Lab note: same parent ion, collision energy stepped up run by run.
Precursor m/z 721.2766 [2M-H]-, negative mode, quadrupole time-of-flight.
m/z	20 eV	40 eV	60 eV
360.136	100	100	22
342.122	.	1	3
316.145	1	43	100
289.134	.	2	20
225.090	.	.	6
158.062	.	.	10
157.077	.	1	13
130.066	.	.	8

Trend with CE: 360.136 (C21H18N3O3-) dominant early, 316.145 (C20H18N3O-) dominant late.
{"fragments": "360.136 C21H18N3O3-, 316.145 C20H18N3O-, 289.134 C19H17N2O-, 157.077 C10H9N2-", "formula": "C21H19N3O3", "smiles": "O=C(O)C1Cc2ccccc2CN1C(=O)c1cnn(Cc2ccccc2)c1"}
